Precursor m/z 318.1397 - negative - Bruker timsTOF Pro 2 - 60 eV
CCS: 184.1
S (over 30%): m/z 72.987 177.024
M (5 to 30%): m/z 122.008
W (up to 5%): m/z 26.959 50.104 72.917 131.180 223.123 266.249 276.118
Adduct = [M-H]-
Precursor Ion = C15H20N5OS-
Formula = C15H21N5OS
Rdbe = 8
Smiles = CCC(CC)(CC)NC(=O)Nc1nnc(-c2ccccn2)s1
